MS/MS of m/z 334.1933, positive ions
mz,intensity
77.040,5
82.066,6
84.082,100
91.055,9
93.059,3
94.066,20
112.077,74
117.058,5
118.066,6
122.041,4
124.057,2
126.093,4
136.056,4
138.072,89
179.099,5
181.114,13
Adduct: [M+H]+
Neutral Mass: 333.1853
Formula: C18H24FN3O2
Diagnostic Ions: 84.082 = tetrahydropyridinium (piperidine type)
Groups: amide; aniline nitrogen; benzene ring; piperidine; piperazine; aryl fluoride
Smiles: CC(=O)N1CCC(C(=O)N2CCN(c3ccccc3F)CC2)CC1
Name: 1-{4-[4-(2-fluorophenyl)piperazine-1-carbonyl]piperidin-1-yl}ethan-1-one
Instrument: Bruker timsTOF Pro 2
Collision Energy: 60 eV
Ccs: 170.2
